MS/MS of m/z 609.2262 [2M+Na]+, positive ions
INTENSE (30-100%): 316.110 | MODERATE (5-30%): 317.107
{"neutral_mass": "293.1198", "formula": "C14H19N3O2S", "precursor_ion": "C28H38N6NaO4S2+", "instrument": "Bruker timsTOF Pro 2", "collision_energy": "40 eV", "ccs": "246.8"}
